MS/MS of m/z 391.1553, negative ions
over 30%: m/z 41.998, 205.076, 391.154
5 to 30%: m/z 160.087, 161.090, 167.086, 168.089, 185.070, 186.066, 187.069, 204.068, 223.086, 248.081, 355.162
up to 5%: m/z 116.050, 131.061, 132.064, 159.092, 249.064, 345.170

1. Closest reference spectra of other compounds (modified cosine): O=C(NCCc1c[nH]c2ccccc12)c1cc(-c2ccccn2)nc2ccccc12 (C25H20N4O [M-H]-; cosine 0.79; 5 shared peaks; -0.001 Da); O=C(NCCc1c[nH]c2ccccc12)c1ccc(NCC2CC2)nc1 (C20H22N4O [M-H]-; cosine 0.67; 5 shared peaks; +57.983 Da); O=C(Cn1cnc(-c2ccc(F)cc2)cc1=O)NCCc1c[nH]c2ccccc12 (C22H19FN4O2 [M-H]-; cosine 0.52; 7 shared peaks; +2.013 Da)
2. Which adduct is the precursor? [M-H]-
3. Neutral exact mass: 392.1637
4. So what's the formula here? C25H20N4O
5. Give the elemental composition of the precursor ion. C25H19N4O-
6. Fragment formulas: 248.081 C15H10N3O-; 205.076 C14H9N2-; 204.068 C14H8N2-; 185.070 C11H9N2O-; 159.092 C10H11N2-; 41.998 CNO-
7. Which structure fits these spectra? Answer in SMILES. O=C(NCCc1c[nH]c2ccccc12)c1cc(-c2cccnc2)nc2ccccc12
8. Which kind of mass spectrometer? Orbitrap ID-X
9. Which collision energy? NCE 20/30/60 merged
